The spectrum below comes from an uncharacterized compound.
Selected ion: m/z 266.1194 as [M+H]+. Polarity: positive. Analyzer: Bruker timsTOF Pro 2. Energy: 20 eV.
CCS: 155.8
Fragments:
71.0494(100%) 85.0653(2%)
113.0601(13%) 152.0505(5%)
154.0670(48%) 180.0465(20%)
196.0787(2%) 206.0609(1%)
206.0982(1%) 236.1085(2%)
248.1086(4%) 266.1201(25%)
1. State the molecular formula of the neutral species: C14H16FNO3
2. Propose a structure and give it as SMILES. O=C(CC1CCCO1)N1CCOc2ccc(F)cc21
